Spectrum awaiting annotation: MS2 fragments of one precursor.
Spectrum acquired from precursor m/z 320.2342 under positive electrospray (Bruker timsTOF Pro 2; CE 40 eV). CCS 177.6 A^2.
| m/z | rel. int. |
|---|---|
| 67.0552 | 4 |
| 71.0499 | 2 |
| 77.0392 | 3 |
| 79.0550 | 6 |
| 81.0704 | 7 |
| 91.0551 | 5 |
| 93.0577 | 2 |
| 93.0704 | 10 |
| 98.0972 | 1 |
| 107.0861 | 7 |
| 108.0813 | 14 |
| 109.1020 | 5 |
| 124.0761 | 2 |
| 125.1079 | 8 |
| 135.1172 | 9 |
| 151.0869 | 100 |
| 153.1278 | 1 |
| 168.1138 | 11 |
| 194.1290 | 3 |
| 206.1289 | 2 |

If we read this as [M+H]+, the neutral should be 320.2342 - 1.0073 = 319.2269 Da.
We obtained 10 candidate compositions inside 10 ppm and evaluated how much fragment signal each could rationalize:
C11H29N9S +0.8 ppm, 42%
C18H29N3O2 +3.0 ppm, 100%
C11H26FN9O +7.8 ppm, 45%
Preferred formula C18H29N3O2 -- +3.0 ppm, RDBE 6, strongest fragment support.
Subformula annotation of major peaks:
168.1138 C8H14N3O+, loss of C10H16O
151.0869 C8H11N2O+, loss of C10H19NO
135.1172 C10H15+, loss of C8H15N3O2
108.0813 C7H10N+, loss of C11H20N2O2
93.0704 C7H9+, loss of C11H21N3O2
Final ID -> C1N(C(=O)NC2CCOC3(CCCCC3)C2)CCCC1(C)C#N | C18H29N3O2
